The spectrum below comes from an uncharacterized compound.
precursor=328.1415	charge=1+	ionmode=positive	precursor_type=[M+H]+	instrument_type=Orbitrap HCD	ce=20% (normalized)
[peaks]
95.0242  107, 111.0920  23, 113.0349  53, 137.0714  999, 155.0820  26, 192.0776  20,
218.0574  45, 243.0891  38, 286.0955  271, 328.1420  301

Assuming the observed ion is [M+H]+, M is 328.1415 - 1.0073 = 327.1342 Da.
19 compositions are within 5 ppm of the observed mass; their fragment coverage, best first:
C16H17N5O3 +3.3 ppm, 100%
C13H18FN5O4 -0.2 ppm, 97%
C14H22N3O4P -1.7 ppm, 97%
C11H20F3N5OS +0.5 ppm, 95%
C15H22ClN3O3 -2.3 ppm, 95%
The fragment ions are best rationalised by C16H17N5O3 (delta +3.3 ppm, RDBE 11).
Given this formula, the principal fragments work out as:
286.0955 C13H12N5O3+, loss of propene (C3H6)
218.0574 C10H8N3O3+, loss of C6H10N2
137.0714 C7H9N2O+, loss of C9H9N3O2
95.0242 C4H3N2O+, loss of C12H15N3O2
So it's c1(NC(=O)c2ccnn2C(C)C)nnc(-c2cccc(OC)c2)o1, which fits C16H17N5O3.
